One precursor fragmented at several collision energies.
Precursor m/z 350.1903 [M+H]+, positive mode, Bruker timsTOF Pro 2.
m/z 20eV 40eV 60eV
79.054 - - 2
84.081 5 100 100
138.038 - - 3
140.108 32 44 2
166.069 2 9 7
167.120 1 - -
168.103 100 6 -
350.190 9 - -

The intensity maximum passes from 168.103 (C9H14NO2+) at low energy to 84.081 (C5H10N+) at high energy.
- Interpreted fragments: 168.103 C9H14NO2+, 140.108 C8H14NO+, 84.081 C5H10N+
- Based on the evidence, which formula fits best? C18H27N3O2S
- Putative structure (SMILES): CCC(=O)N1CCCCC1C(=O)NC(C)c1nc2c(s1)CCCC2
